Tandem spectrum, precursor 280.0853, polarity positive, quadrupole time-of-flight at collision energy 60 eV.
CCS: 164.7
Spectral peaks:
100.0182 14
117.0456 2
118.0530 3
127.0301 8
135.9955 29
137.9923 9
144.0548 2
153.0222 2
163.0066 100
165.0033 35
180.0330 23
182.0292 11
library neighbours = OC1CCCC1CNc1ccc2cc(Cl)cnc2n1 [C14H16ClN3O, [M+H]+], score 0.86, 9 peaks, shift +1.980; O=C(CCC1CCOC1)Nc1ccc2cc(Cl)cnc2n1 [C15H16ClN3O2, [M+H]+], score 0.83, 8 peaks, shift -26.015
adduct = [M+H]+
formula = C13H14ClN3O2
smiles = OC1CC(Nc2ccc3cc(Cl)cnc3n2)CC1O
